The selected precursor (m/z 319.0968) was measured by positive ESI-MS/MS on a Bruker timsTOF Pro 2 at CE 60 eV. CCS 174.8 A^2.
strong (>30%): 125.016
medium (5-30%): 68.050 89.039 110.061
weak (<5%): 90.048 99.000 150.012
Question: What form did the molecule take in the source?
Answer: [M+H]+
Question: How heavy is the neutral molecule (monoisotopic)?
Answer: 318.0884
Question: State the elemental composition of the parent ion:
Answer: C15H16ClN4O2+
Question: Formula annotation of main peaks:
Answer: 125.016 C7H6Cl+, 110.061 C6H8NO+, 89.039 C7H5+, 68.050 C4H6N+
Question: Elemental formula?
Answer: C15H15ClN4O2
Question: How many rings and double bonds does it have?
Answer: 10
Question: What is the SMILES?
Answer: Cc1noc(C)c1CNc1nnc(Cc2ccccc2Cl)o1
Question: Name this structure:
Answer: 5-[(2-chlorophenyl)methyl]-N-[(3,5-dimethyl-1,2-oxazol-4-yl)methyl]-1,3,4-oxadiazol-2-amine
